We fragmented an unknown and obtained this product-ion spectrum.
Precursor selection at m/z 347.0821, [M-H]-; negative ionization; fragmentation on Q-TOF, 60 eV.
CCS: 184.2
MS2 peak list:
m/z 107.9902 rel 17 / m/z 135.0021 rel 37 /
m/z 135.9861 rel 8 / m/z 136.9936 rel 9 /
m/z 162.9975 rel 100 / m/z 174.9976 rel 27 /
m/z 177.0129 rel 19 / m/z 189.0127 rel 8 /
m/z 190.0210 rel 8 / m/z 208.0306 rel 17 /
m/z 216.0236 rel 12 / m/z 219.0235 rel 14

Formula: C15H16N4O4S
Groups: amide; methoxy; thiophene; pyrimidine
Smiles: s1c(C(=O)Nc2conc2C)c(C)c2c(OC)nc(COC)nc12
Name: 4-methoxy-2-(methoxymethyl)-5-methyl-N-(3-methyl-1,2-oxazol-4-yl)thieno[2,3-d]pyrimidine-6-carboxamide
